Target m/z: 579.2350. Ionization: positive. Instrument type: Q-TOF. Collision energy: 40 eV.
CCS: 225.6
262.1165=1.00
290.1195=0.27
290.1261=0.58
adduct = [2M+H]+
neutral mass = 289.1150
formula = C11H14F3N5O
name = rac-(2R,3R)-N-(1H-1,2,3,4-tetrazol-5-yl)-3-(trifluoromethyl)bicyclo[2.2.2]octane-2-carboxamide
smiles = O=C(Nc1nnn[nH]1)C1C2CCC(CC2)C1C(F)(F)F
